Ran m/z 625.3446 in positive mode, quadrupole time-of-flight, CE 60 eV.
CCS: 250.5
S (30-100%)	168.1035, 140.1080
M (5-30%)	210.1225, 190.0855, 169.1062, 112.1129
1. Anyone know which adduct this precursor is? [2M+H]+
2. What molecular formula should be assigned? C15H24N2O5
3. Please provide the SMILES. O=C(O)CC1COCCN1C(=O)CN1CCCCCCC1=O
